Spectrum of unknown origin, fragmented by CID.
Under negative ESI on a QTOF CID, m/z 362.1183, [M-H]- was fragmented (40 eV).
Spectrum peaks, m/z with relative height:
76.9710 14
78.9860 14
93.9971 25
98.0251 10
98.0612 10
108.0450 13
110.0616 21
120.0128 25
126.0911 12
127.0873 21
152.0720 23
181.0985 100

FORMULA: C17H21N3O4S
SMILES: CS(=O)(=O)N1CCCC(C(=O)NCc2cc(-c3ccccc3)no2)C1
